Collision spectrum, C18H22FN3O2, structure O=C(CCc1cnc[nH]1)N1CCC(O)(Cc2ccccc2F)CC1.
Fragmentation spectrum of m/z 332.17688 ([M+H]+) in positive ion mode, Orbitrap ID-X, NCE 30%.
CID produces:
81.04439;5% C4H5N2+,95.06011;2% C5H7N2+,123.05496;100% C6H7N2O+,141.06561;9%,150.07113;3% C9H9FN+,192.11807;80% C12H15FN+,210.12879;24% C12H17FNO+,332.17702;3% C18H23FN3O2+
